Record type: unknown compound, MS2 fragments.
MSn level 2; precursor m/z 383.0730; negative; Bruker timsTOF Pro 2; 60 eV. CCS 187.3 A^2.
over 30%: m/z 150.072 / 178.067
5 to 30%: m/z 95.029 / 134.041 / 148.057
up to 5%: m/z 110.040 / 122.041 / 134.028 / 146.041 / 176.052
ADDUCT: [M-H]-
FORMULA: C16H17FN2O6S
SMILES: O=S1(=O)CCN(C(=O)C2CCN(c3ccc(F)cc3)C2=O)C(C(=O)O)C1
NAME: 4-[1-(4-fluorophenyl)-2-oxopyrrolidine-3-carbonyl]-1,1-dioxo-1lambda6-thiomorpholine-3-carboxylic acid
